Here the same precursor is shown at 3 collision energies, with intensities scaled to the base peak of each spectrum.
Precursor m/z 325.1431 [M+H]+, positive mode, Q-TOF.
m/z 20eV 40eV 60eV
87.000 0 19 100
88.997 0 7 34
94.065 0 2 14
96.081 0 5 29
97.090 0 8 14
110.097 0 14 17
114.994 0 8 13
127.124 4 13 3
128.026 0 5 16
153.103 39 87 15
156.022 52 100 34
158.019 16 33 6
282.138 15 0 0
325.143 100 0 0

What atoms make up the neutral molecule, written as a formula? C15H21ClN4O2. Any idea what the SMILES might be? COc1ncc(CNC(=O)N2CC3CCN(C)C3C2)cc1Cl.
